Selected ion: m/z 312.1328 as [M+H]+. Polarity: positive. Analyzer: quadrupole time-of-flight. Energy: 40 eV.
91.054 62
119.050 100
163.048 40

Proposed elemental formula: C15H16F3N3O
Proposed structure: Cc1cccc(C(=O)N(C)Cc2nccn2CC(F)(F)F)c1
